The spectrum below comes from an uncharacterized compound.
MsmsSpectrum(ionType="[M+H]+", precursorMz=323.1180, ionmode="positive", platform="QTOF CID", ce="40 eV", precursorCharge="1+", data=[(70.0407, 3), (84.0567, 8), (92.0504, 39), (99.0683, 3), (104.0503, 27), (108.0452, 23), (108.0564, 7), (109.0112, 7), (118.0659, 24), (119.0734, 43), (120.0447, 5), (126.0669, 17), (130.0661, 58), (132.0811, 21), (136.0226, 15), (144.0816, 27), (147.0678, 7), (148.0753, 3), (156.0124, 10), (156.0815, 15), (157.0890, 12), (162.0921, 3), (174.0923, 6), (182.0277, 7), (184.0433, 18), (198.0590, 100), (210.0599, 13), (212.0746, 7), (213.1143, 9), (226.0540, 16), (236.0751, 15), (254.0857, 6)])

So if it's [M+H]+, the molecule itself is 323.1180 - 1.0073 = 322.1107 Da.
Only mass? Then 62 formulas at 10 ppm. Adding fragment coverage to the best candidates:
C12H12F2N8O +1.6 ppm, 93%
C9H13F3N8O2 -2.0 ppm, 94%
C14H18N4O3S +2.4 ppm, 100%
C15H11FN8 +5.1 ppm, 96%
C12H15FN8S -5.3 ppm, 95%
Fragment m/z 109.0112 (C6H5S+) is derivable from C14H18N4O3S only; C15H11FN8 lacks the atoms for it.
With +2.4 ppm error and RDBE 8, C14H18N4O3S fits the fragments better than the alternatives.
Fragment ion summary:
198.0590 C9H12NO2S+, loss of C5H7N3O
144.0816 C10H10N+, loss of C4H9N3O3S
130.0661 C9H8N+, loss of C5H11N3O3S
119.0734 C8H9N+, loss of C6H10N3O3S
118.0659 C8H8N+, loss of C6H11N3O3S
104.0503 C7H6N+, loss of C7H13N3O3S
92.0504 C6H6N+, loss of C8H13N3O3S
Conclusion: 4-(2-methanesulfonylphenyl)-2-[(1H-1,2,4-triazol-1-yl)methyl]morpholine, C14H18N4O3S, CS(=O)(=O)c1ccccc1N1CCOC(Cn2cncn2)C1.
